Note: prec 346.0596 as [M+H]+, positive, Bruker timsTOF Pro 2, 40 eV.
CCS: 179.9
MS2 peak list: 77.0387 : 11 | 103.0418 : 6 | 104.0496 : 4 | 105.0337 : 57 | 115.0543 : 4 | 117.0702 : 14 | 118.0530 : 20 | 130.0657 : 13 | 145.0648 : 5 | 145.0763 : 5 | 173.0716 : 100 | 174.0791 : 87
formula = C16H12ClN3O4
smiles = CC(Oc1ccc([N+](=O)[O-])cc1Cl)c1nnc(-c2ccccc2)o1
name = 2-[1-(2-chloro-4-nitrophenoxy)ethyl]-5-phenyl-1,3,4-oxadiazole
